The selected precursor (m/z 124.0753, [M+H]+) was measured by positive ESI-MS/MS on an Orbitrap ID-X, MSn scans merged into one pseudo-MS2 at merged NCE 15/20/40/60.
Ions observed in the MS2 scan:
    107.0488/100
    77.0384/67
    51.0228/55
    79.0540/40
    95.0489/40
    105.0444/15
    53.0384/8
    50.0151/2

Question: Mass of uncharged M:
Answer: 123.0684
Question: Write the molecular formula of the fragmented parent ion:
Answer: C7H10NO+
Question: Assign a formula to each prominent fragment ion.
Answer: 107.0488 C7H7O+, 95.0489 C6H7O+, 79.0540 C6H7+, 77.0384 C6H5+
Question: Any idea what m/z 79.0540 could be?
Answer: C6H7+
Question: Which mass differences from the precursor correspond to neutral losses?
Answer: H3N (ammonia) to 107.0488
Question: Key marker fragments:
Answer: 77.0384 = phenyl
Question: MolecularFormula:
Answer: C7H9NO
Question: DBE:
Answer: 4
Question: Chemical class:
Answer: Benzenoids > Benzene and substituted derivatives
Question: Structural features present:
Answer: phenol; primary amine; benzene ring
Question: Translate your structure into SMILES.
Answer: NCc1ccccc1O
Question: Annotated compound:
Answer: 2-(Aminomethyl)phenol
